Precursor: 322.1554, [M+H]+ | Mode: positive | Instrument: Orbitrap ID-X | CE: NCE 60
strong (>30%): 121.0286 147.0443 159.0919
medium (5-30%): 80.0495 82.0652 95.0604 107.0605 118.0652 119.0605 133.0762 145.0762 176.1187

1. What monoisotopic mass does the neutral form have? 321.1477
2. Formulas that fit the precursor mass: C11H21ClFN7O (+0.3 ppm), C10H21FN7O2P (+0.9 ppm), C19H19N3O2 (+1.2 ppm), C16H20FN3O3 (-2.3 ppm), C17H24NO3P (-3.9 ppm); 18 CHNOPSFCl formulas within 5 ppm
3. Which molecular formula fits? C19H19N3O2
4. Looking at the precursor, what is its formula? C19H20N3O2+
5. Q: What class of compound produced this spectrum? Piperazines
6. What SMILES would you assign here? O=C(C=CN1CC2CC1CN2c1ccccn1)c1ccccc1O
